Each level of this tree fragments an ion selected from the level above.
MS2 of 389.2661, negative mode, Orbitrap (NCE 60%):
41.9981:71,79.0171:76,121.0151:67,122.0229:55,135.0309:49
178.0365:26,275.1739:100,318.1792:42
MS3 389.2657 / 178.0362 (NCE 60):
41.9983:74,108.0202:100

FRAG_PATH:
C20H33N6O2-, minus C14H29N gives C6H4N5O2-
1. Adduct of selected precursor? [M-H]-
2. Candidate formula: C20H34N6O2
3. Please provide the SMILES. CCCC(C)Oc1nc(N)c2[nH]c(=O)n(CCCCCN3CCCCC3)c2n1
